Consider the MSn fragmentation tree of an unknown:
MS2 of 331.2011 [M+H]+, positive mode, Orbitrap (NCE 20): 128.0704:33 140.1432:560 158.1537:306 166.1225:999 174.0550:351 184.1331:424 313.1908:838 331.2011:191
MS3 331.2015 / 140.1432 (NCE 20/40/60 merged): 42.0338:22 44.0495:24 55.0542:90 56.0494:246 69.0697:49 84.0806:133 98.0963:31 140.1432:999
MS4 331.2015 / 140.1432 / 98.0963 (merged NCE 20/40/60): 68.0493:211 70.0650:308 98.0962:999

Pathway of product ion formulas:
C19H27N2O3+, minus C10H9NO3 gives C9H18N+, minus C3H6 gives C6H12N+
FORMULA	C19H26N2O3
CLASS	Indolecarboxylic acids and derivatives
SMILES	COc1ccc2[nH]c(C(=O)N3CCC(CC(C)(C)O)CC3)cc2c1
